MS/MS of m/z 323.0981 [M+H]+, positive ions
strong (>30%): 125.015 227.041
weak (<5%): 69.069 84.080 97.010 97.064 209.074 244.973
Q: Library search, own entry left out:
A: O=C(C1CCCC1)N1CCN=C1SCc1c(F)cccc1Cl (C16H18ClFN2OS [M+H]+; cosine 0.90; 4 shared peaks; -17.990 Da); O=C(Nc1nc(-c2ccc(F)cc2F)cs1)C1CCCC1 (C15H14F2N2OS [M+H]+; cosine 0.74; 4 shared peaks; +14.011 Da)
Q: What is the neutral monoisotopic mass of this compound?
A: 322.0907
Q: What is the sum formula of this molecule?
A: C16H19ClN2OS
Q: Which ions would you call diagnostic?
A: 125.015 = chlorobenzyl
Q: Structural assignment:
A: C1CN=C(SCc2ccc(Cl)cc2)N1C(=O)C1CCCC1
Q: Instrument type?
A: Orbitrap ID-X
Q: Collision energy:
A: 30% (normalized)
